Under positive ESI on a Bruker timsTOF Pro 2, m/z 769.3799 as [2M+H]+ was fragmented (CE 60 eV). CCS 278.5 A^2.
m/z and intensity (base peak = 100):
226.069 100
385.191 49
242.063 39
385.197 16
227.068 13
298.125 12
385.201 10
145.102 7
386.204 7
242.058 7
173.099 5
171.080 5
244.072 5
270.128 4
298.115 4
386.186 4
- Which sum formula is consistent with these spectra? C22H25FN2O3
- Write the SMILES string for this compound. O=C(Nc1cc(F)ccc1OCC1CC1)c1ccc(CN2CCOCC2)cc1
